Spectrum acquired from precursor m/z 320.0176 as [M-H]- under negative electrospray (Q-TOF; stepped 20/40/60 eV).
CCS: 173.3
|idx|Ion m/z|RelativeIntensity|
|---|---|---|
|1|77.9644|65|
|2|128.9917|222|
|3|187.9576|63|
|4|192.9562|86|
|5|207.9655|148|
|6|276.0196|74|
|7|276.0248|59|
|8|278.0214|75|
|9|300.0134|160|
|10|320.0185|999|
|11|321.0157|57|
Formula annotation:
C12H13ClFNO4S
Structure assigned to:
1-(2-chloro-6-fluorobenzenesulfonyl)piperidine-4-carboxylic acid
What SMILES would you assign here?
O=C(O)C1CCN(S(=O)(=O)c2c(F)cccc2Cl)CC1
